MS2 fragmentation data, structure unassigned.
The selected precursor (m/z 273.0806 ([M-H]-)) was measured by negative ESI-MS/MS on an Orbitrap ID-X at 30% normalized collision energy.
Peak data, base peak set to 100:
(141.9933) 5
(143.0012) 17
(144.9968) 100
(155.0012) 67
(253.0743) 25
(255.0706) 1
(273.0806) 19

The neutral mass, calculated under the [M-H]- assumption, is 273.0806 + 1.0073 = 274.0879 Da.
Mass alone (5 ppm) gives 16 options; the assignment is C12H16ClFN2O2, error -2.0 ppm, RDBE 5.
Going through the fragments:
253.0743 C12H14ClN2O2-, loss of hydrogen fluoride (FH)
144.9968 C5H3ClFN2-, loss of C7H12O2
Match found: C12H16ClFN2O2 / C1COCCC1(O)CCNc1c(F)cncc1Cl
